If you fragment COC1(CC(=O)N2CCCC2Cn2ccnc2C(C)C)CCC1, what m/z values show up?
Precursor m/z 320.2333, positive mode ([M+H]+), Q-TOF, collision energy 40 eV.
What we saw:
84.081 | 19
85.065 | 80
126.092 | 100
178.123 | 3
210.149 | 4
CCS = 174.9
